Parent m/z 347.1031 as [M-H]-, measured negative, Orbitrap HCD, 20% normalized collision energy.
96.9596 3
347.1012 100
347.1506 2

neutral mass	348.1104
formula	C12H20N4O6S
fragments	96.9596 HO4S-
smiles	S(=O)(=O)(O)ON1C(=O)N2CC1CCC2C(=O)NC1CCNCC1
name	Relebactam
